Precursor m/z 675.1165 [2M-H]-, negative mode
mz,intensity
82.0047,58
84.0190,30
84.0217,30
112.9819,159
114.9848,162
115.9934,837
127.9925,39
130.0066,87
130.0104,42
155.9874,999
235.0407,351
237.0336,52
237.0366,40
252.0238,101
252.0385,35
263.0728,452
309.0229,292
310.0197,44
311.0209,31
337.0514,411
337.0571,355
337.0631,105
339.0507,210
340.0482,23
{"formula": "C14H15ClN4O2S", "smiles": "C1CC(NC(=O)CSc2n[nH]c(=O)[nH]2)(c2ccc(Cl)cc2)C1", "name": "N-[1-(4-chlorophenyl)cyclobutyl]-2-[(5-oxo-4,5-dihydro-1H-1,2,4-triazol-3-yl)sulfanyl]acetamide", "instrument": "Bruker timsTOF Pro 2", "collision_energy": "60 eV", "ccs": "245.2"}
